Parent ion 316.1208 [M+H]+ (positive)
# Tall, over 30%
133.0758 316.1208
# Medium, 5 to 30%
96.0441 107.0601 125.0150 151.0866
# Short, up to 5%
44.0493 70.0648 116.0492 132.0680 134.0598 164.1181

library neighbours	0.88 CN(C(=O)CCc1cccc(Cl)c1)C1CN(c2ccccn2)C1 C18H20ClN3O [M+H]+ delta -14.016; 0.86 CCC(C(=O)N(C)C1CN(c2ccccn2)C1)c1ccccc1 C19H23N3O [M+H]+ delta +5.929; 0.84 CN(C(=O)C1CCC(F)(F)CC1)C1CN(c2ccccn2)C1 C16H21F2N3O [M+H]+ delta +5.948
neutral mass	315.1138
formula	C17H18ClN3O
fragments	133.0758 C8H9N2+, 125.0150 C7H6Cl+, 107.0601 C6H7N2+
diagnostic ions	125.0150 = chlorobenzyl
smiles	Clc1ccccc1CC(=O)N(C)C1CN(c2ccccn2)C1
instrument	Orbitrap ID-X
collision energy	NCE 15/20/45/60 merged
